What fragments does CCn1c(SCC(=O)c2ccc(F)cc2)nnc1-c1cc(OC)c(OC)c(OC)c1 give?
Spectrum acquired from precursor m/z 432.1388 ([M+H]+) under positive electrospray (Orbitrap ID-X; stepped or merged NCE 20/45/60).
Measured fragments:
[432.138, 100] (C21H23FN3O4S+); [194.081, 12]; [280.075, 11]; [294.091, 11]; [404.108, 9] (C19H19FN3O4S+); [252.044, 9]; [371.110, 9]; [109.045, 8] (C7H6F+); [267.068, 6]; [123.024, 6] (C7H4FO+); [402.092, 4] (C19H17FN3O4S+); [266.060, 3]; [251.036, 3]; [386.097, 2] (C19H17FN3O3S+); [416.107, 2] (C20H19FN3O4S+); [264.044, 2]
